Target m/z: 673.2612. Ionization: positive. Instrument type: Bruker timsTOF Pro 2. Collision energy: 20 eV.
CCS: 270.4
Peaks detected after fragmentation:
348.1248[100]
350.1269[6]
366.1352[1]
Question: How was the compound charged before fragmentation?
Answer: [2M+Na]+
Question: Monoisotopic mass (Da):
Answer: 325.1348
Question: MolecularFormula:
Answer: C16H23NO4S
Question: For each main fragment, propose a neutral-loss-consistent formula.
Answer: 348.1248 C16H23NNaO4S+
